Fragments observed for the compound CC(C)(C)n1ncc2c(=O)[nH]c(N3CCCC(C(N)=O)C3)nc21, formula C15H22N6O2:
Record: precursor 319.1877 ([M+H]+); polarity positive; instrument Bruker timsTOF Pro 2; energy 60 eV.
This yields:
135.0309;1000 (C5H3N4O+),136.0152;582,110.0355;230,190.0719;220 (C8H8N5O+),153.0416;182
94.0656;158 (C6H8N+),67.0547;153 (C5H7+),84.0810;140 (C5H10N+),164.0579;121 (C6H6N5O+),218.1043;117 (C10H12N5O+)
122.0357;108,176.0580;87 (C7H6N5O+)
